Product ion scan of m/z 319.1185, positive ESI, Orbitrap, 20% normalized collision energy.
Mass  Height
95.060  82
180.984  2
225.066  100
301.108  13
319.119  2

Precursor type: [M+H]+. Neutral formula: C18H14N4O2. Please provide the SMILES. O=C(Nc1ccccc1C(=O)Nc1ccccn1)c1cccnc1.
